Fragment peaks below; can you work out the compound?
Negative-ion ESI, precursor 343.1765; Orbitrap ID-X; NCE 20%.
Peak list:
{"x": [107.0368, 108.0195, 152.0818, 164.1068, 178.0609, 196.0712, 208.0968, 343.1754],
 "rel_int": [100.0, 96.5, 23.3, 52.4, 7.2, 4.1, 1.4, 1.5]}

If [M-H]- is correct, the neutral compound is 343.1765 + 1.0073 = 344.1838 Da.
Candidates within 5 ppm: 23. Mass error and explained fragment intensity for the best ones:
C12H25N8O2P -0.1 ppm, 98%
C11H21FN10O2 +1.4 ppm, 98%
C18H24N4O3 -3.1 ppm, 100%
Scoring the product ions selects C18H24N4O3 (mass error -3.1 ppm, RDBE 9).
Which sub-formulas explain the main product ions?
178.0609 C8H8N3O2-, loss of C10H15NO
152.0818 C7H10N3O-, loss of C11H13NO2
108.0195 C4H2N3O-, loss of C14H21NO2
Suggested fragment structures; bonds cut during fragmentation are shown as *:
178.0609 *C(=O)Nc1cnn(C2CCOC2)c1
152.0818 *Nc1cnn(C2CCOC2)c1
108.0195 *C(=O)Nc1cnn(*)c1
It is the C18H24N4O3 compound drawn as n1cc(NC(=O)Nc2ccc(OCCCC)cc2)cn1C1CCOC1.
